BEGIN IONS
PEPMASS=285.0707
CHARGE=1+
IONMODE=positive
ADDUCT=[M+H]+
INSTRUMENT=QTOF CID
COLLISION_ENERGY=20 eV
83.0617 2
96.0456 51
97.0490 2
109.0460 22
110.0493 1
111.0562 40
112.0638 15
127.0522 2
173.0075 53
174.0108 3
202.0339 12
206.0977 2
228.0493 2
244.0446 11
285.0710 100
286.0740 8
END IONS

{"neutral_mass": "284.0631", "precursor_ion": "C12H14FN2O3S+", "formula": "C12H13FN2O3S", "rdbe": "7", "groups": "sulfonamide, benzene ring, aryl fluoride", "smiles": "c1c(C)cc(F)cc1S(=O)(=O)NCc1cc(C)no1"}
